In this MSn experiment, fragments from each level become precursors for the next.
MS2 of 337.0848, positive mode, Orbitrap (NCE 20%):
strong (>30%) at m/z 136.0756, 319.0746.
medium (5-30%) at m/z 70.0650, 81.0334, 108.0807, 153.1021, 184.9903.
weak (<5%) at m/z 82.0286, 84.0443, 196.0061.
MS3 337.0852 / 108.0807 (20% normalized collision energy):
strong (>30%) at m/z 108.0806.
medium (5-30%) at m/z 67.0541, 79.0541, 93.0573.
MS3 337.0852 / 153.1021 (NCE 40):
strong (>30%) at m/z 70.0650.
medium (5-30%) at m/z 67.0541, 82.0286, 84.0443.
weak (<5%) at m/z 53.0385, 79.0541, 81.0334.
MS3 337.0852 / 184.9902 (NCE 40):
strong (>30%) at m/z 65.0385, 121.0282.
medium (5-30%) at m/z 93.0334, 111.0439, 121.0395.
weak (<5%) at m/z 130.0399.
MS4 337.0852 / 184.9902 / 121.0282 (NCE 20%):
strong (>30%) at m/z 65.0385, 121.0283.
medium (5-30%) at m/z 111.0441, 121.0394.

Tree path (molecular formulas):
C15H17N2O5S+, minus C8H7NO5S gives C7H10N+
C15H17N2O5S+, minus C7H4O4S gives C8H13N2O+
C15H17N2O5S+, minus C8H12N2O gives C7H5O4S+, minus O2S gives C7H5O2+
- Which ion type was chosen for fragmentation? [M+H]+
- Molecular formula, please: C15H16N2O5S
- Annotated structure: Cc1cc(C2CCCN2S(=O)(=O)c2ccccc2C(=O)O)on1
